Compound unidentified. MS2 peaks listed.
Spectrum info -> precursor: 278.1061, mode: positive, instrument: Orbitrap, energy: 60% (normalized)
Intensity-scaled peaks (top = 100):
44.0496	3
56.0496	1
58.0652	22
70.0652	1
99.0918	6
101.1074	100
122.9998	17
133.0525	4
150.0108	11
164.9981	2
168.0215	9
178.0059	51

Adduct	[M+H]+
Formula	C14H16ClN3O
Smiles	C1CN(C)CCN1C(=O)c1cc2cc(Cl)ccc2[nH]1
